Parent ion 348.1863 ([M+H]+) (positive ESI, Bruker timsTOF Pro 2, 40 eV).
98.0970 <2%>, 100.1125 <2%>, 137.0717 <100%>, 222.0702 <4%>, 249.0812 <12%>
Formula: C17H25N5OS
Smiles: CCc1cc(C(=O)Nc2nc(CN3CCCCCC3)cs2)n(C)n1
